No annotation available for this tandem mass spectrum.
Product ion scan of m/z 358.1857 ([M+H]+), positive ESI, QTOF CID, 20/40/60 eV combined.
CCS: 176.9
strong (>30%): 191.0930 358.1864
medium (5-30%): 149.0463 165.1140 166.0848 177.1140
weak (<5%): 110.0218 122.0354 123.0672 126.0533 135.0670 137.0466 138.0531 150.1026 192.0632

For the [M+H]+ case the neutral comes to 358.1857 - 1.0073 = 357.1784 Da.
45 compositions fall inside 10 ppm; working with C16H22F3N5O (+2.2 ppm; RDBE 7).
Here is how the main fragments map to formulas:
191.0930 C9H11N4O+, loss of C7H12F3N
177.1140 C9H13N4+, loss of C7H10F3NO
166.0848 C7H11F3N+, loss of C9H12N4O
165.1140 C8H13N4+, loss of C8H10F3NO
149.0463 C6H5N4O+, loss of C10H18F3N
Q: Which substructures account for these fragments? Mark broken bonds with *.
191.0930 *C(=O)Nc1cncnc1N1CCCC1
166.0848 *C1CCCN(CC(F)(F)F)C1
165.1140 *Nc1cncnc1N1CCCC1
Candidate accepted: O=C(Nc1cncnc1N1CCCC1)C1CCCN(CC(F)(F)F)C1, C16H22F3N5O.
